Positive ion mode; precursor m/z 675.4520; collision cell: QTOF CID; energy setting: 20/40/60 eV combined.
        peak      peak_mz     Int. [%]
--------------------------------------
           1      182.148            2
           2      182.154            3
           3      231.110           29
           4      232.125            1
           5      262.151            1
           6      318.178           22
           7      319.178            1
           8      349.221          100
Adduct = [2M+Na]+
Neutral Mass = 326.2318
Formula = C16H30N4O3
Precursor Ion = C32H60N8NaO6+
Groups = amide; imide; secondary amine; tertiary amine; urea; morpholine
Smiles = CNC(=O)NC(=O)C(C)NCC1(N2CCOCC2)CCCCC1
